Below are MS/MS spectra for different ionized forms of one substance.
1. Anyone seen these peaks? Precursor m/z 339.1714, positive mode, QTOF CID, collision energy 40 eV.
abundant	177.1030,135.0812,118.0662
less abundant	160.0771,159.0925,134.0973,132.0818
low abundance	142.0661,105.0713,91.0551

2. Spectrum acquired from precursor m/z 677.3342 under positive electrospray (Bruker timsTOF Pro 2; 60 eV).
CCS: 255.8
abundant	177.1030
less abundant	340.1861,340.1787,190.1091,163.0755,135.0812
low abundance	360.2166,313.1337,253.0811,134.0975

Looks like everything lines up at 338.1641 from 339.1714 as [M+H]+, 338.1635 from 677.3342 as [2M+H]+ neutral.
- Neutral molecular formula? C20H22N2O3
- Top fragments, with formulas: from the [2M+H]+ precursor, 177.1030 C10H13N2O+; 163.0755 C10H11O2+; 135.0812 C9H11O+; 134.0975 C9H12N+
- Canonical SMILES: COc1ccc(CC(=O)N2CC(C)NC(=O)c3ccccc32)c(C)c1
